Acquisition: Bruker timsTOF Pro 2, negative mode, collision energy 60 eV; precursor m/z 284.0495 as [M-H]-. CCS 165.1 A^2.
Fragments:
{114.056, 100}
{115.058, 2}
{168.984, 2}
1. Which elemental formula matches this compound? C13H13ClFNO3
2. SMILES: O=C(O)C1CCCN1C(=O)Cc1c(F)cccc1Cl
